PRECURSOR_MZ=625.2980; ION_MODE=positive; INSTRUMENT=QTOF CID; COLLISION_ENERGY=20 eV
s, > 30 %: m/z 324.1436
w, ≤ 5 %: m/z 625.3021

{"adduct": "[2M+Na]+", "formula": "C15H19N5O2", "precursor_ion": "C30H38N10NaO4+", "fragments": "324.1436 C15H19N5NaO2+"}
